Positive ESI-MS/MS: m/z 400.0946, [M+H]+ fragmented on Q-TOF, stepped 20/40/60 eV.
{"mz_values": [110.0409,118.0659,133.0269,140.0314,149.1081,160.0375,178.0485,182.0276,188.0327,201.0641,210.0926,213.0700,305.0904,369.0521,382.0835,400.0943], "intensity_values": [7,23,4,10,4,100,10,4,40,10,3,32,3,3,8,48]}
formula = C17H16F3N3O3S
groups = amide, sulfonamide, benzene ring, pyridine, trifluoromethyl
smiles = O=S(=O)(NC)c1ccc2c(c1)N(C(=O)Cc1cccc(C(F)(F)F)n1)CC2
